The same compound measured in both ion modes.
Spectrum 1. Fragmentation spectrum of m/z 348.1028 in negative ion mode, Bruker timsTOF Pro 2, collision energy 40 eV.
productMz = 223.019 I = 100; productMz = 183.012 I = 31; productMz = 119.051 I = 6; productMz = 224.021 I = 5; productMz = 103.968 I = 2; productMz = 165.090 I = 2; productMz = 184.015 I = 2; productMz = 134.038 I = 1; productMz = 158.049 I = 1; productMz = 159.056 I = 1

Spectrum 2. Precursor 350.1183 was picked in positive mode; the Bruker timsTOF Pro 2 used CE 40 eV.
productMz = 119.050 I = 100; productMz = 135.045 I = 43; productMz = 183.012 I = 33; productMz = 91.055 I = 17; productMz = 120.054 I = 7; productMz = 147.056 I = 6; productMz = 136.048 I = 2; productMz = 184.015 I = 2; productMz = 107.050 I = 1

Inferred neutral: 349.1101 from 348.1028 as [M-H]-, 349.1110 from 350.1183 as [M+H]+
FORMULA: C16H19N3O4S
FRAGMENTS: from the [M-H]- precursor, 183.012 C8H7O3S-, 119.051 C8H7O-
SMILES: c12cc(S(=O)(=O)Nc3nnc(C4CCCCC4)o3)ccc1OCC2
